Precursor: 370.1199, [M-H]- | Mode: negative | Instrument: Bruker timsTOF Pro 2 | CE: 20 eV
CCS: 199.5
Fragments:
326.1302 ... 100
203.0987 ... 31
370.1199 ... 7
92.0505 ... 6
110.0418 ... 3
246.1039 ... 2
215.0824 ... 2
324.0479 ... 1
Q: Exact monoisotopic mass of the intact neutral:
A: 371.1281
Q: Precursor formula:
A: C19H17FN3O4-
Q: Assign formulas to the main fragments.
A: 326.1302 C18H17FN3O2-; 203.0987 C12H12FN2-; 92.0505 C6H6N-
Q: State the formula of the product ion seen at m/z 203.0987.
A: C12H12FN2-
Q: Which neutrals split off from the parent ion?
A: CO2 (carbon dioxide) to 326.1302
Q: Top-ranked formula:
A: C19H18FN3O4
Q: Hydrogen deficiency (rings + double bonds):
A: 12
Q: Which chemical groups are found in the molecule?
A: carboxylic acid, amide, benzene ring, furan, pyrazole, aryl fluoride
Q: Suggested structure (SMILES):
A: CC(C)c1c(C(=O)NCc2ccc(C(=O)O)o2)cnn1-c1ccc(F)cc1
